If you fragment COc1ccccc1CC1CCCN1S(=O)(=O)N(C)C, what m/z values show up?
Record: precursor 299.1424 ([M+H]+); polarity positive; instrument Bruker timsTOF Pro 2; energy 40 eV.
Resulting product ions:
91.0547,100;93.0705,13;108.0118,30;121.0651,69;128.0624,6;143.0859,5;147.0809,4;160.0855,4
160.1123,5;175.1067,5
Ion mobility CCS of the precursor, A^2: 159.1
